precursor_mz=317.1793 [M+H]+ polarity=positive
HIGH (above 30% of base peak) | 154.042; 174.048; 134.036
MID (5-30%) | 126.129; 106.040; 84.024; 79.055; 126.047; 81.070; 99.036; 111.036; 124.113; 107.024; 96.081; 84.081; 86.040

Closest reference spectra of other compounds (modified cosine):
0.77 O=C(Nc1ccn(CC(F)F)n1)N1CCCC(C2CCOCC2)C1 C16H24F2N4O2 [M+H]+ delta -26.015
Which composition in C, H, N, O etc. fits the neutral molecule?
C14H22F2N4O2
Can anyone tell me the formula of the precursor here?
C14H23F2N4O2+
Sum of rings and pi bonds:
5
Best-matching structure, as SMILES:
CC1(C)CC(O)CCN(C(=O)Nc2ccn(CC(F)F)n2)C1
Compound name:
N-[1-(2,2-difluoroethyl)-1H-pyrazol-3-yl]-5-hydroxy-3,3-dimethylazepane-1-carboxamide
MS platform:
Bruker timsTOF Pro 2
Which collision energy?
60 eV
CCS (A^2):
174.1
